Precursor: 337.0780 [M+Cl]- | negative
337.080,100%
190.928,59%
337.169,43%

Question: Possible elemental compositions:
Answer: C16H18N2O2S (-1.0 ppm), C8H22N4O4S2 (+1.2 ppm), C14H12F2N6 (-1.8 ppm), C10H21Cl2FN4O (+3.2 ppm); 25 CHNOPSFCl formulas within 5 ppm
Question: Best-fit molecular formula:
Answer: C16H18N2O2S
Question: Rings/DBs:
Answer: 9
Question: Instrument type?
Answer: Orbitrap ID-X
Question: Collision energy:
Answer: NCE 15
